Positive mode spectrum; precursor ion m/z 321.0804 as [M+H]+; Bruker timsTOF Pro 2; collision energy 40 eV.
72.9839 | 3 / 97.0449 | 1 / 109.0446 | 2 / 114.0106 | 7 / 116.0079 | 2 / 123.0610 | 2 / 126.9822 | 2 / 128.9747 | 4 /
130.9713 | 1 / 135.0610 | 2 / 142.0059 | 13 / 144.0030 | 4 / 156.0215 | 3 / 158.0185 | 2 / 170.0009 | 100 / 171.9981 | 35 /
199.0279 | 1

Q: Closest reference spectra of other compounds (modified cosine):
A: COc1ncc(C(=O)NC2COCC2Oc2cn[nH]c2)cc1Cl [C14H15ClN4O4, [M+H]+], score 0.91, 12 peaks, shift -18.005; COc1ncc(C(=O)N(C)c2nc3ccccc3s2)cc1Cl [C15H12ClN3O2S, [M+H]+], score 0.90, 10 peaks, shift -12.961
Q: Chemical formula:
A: C16H14ClFN2O2
Q: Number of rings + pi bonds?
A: 10
Q: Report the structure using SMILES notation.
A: COc1ncc(C(=O)N2CCC2c2cccc(F)c2)cc1Cl
Q: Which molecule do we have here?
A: 3-chloro-5-[2-(3-fluorophenyl)azetidine-1-carbonyl]-2-methoxypyridine
